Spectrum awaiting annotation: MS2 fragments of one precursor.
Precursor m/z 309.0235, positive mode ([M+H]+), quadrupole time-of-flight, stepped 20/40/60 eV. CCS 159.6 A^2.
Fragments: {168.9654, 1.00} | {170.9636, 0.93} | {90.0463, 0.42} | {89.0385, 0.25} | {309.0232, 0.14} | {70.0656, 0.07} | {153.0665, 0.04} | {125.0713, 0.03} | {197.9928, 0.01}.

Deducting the [M+H]+ adduct from the precursor gives 309.0235 - 1.0073 = 308.0162 Da.
The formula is C13H13BrN2O2 (+0.6 ppm, RDBE 8).
The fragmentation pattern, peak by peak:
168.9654 C7H6Br+, loss of C6H8N2O2
153.0665 C7H9N2O2+, loss of C6H5Br
90.0463 C7H6+, loss of C6H8BrN2O2
89.0385 C7H5+, loss of C6H9BrN2O2
70.0656 C4H8N+, loss of C9H6BrNO2
Likely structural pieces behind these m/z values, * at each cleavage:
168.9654 *Cc1cccc(Br)c1
153.0665 *CN1C(=O)CN(C2CC2)C1=O
90.0463 *Cc1cccc(*)c1
89.0385 *Cc1cccc(*)c1
Identified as O=C1CN(C2CC2)C(=O)N1Cc1cccc(Br)c1 (molecular formula C13H13BrN2O2).
